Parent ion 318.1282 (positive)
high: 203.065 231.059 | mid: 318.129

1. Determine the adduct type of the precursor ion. [M+H]+
2. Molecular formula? C16H19N3O2S
3. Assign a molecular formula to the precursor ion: C16H20N3O2S+
4. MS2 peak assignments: 231.059 C12H11N2OS+; 203.065 C11H11N2S+
5. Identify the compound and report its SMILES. O=C(C1CCCN1c1nc2ccccc2s1)N1CCOCC1
6. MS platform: Bruker timsTOF Pro 2
7. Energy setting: 20 eV
8. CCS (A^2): 171.3
